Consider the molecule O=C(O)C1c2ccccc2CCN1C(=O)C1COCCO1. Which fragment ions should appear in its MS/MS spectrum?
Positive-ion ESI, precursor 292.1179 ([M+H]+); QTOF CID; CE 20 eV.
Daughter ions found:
246.113 | 1.00; 132.081 | 0.76; 178.087 | 0.42; 292.119 | 0.23; 87.045 | 0.16; 218.118 | 0.09; 264.123 | 0.03
Collision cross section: 162.3
